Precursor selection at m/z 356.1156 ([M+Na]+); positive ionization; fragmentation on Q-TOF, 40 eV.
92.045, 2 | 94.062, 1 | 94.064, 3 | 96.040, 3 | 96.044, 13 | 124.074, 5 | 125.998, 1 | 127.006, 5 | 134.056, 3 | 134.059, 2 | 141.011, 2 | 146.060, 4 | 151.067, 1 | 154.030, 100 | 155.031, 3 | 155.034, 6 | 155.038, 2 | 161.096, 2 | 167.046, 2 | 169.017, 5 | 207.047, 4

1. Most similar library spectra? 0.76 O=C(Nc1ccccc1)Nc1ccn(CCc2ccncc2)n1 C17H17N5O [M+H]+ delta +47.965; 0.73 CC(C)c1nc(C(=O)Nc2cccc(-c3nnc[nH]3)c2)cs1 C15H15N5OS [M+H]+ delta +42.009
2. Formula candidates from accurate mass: C15H19N5O2S (+1.3 ppm), C14H23NO6S (+5.3 ppm), C8H19F3N7O2P (-7.8 ppm); 55 CHNOPSFCl formulas within 10 ppm
3. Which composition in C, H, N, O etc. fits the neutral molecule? C15H19N5O2S
4. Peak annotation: 154.030 C5H9NNaOS+; 127.006 C3H3N4S+; 124.074 C5H11NNaO+; 96.044 C5H6NO+; 96.040 C3H7NNaO+
5. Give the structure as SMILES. Cc1ccccc1-n1nnnc1SCC(=O)NCC1CCCO1
